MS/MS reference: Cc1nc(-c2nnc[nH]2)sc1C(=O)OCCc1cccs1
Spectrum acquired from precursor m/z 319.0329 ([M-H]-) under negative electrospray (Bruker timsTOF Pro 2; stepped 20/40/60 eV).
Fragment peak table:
- m/z: 93.021; Int: 59
- m/z: 165.024; Int: 47
- m/z: 178.032; Int: 2
- m/z: 209.014; Int: 39
- m/z: 319.033; Int: 100
Collision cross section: 180.3
